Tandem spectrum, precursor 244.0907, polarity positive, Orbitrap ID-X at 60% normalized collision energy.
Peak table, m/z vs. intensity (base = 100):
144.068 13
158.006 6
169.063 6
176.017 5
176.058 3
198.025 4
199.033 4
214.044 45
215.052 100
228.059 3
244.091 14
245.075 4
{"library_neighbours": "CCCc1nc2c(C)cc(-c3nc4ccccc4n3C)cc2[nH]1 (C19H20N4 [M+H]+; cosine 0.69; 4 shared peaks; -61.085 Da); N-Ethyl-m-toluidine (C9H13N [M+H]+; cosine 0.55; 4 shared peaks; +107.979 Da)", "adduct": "[M+H]+", "candidate_formulas": "C8H16F2NO3P (-0.7 ppm), C9H16ClF2NO2 (-1.4 ppm), C7H12F3N3O3 (+1.4 ppm), C13H13N3S (+1.7 ppm); 7 CHNOPSFCl formulas within 5 ppm", "formula": "C13H13N3S", "precursor_ion": "C13H14N3S+", "class": "Quinolines and derivatives / Aminoquinolines and derivatives", "smiles": "CCCc1nc2c(N)nc3ccccc3c2s1", "name": "2-propylthiazolo[4,5-c]quinolin-4-amine"}
